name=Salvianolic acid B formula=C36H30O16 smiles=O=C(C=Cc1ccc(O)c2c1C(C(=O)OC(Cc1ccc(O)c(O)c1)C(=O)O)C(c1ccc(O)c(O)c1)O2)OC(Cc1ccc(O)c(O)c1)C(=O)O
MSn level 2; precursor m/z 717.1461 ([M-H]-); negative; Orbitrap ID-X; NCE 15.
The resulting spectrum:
m/z=295.060, I=0.06 (C17H11O5-); m/z=321.038, I=0.39; m/z=339.048, I=0.05; m/z=519.001, I=0.03;
m/z=519.091, I=1.00 (C27H19O11-)
